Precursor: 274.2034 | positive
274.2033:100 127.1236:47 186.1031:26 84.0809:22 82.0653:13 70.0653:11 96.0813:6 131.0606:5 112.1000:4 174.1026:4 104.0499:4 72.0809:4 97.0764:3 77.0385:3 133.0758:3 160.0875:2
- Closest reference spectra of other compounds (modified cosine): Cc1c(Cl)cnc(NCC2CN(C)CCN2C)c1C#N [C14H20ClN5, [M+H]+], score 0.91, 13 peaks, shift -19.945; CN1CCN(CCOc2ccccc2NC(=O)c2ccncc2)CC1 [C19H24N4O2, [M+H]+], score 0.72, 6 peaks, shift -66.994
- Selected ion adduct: [M+H]+
- Exact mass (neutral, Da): 273.1953
- Which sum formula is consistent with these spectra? C15H23N5
- What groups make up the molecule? tertiary amine; nitrile; pyridine; piperazine
- What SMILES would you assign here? Cc1cc(C)c(C#N)c(NCC2CN(C)CCN2C)n1
- Instrument: Bruker timsTOF Pro 2
- Energy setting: 20/40/60 eV combined
- Collision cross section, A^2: 165.7
